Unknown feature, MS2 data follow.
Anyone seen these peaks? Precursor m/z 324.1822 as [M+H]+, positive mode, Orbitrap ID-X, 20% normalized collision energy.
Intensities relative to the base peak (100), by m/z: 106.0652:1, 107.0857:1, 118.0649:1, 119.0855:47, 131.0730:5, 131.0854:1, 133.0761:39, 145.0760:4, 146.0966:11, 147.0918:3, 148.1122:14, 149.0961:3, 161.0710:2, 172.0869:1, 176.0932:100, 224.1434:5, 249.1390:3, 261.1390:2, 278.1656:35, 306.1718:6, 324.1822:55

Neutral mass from [M+H]+: 324.1822 - 1.0073 = 323.1749 Da.
A 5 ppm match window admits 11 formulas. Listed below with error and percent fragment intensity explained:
C18H21N5O +1.0 ppm, 100%
C15H22FN5O2 -2.6 ppm, 86%
C16H26N3O2P -4.1 ppm, 49%
C17H26ClN3O -4.7 ppm, 47%
The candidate C18H21N5O wins on explained fragment intensity; error +1.0 ppm, RDBE 11.
So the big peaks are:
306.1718 C18H20N5+, loss of water (H2O)
176.0932 C8H10N5+, loss of C10H12O
148.1122 C10H14N+, loss of C8H8N4O
146.0966 C10H12N+, loss of C8H10N4O
131.0730 C9H9N+, loss of C9H13N4O
119.0855 C9H11+, loss of C9H11N5O
Assign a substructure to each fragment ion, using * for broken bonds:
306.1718 *C(CNc1nnnn1-c1ccc(C)cc1)c1cc(C)cc(C)c1
176.0932 *Nc1nnnn1-c1ccc(C)cc1
148.1122 *NCC(*)c1cc(C)cc(C)c1
146.0966 *NCC(*)c1cc(C)cc(C)c1
Confirmed: Cc1ccc(-n2nnnc2NCC(O)c2cc(C)cc(C)c2)cc1 (C18H21N5O).
